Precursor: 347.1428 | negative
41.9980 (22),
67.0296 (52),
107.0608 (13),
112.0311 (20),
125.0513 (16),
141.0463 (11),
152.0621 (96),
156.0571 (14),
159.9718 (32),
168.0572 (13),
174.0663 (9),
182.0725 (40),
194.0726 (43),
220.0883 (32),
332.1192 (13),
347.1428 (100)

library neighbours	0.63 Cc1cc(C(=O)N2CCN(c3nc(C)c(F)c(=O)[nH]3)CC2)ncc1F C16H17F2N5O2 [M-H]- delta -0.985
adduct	[M-H]-
candidate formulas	C12H27Cl2FN4O2 (+1.6 ppm), C16H18F2N6O (-2.7 ppm), C18H22ClFN4 (-4.7 ppm); 36 CHNOPSFCl formulas within 5 ppm
formula	C16H18F2N6O
neutral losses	CH3 (a methyl radical) to 332.1192
smiles	CCc1nc(N2CC3CN(c4ncc(F)cn4)CC3C2)[nH]c(=O)c1F
instrument	Orbitrap ID-X
collision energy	60% (normalized)
